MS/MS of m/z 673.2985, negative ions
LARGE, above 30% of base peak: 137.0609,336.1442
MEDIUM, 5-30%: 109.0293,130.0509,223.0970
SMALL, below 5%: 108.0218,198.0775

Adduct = [2M-H]-
Neutral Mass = 337.1525
Formula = C17H23NO6
Precursor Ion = C34H45N2O12-
Fragments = 336.1442 C17H22NO6-, 137.0609 C8H9O2-, 130.0509 C5H8NO3-, 109.0293 C6H5O2-
Smiles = CCOc1ccccc1OCCCC(=O)N1CCOCC1C(=O)O
Instrument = Bruker timsTOF Pro 2
Collision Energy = 40 eV
Ccs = 249.3
